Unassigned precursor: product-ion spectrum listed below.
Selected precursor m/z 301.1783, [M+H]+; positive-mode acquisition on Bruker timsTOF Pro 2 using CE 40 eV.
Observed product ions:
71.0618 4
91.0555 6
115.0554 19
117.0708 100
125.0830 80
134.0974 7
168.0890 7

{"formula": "C15H20N6O", "groups": "aniline nitrogen, urea, benzene ring", "smiles": "CC1c2ccccc2CN1C(=O)NCc1nnc(N(C)C)[nH]1", "name": "(1R)-N-{[5-(dimethylamino)-4H-1,2,4-triazol-3-yl]methyl}-1-methyl-2,3-dihydro-1H-isoindole-2-carboxamide"}
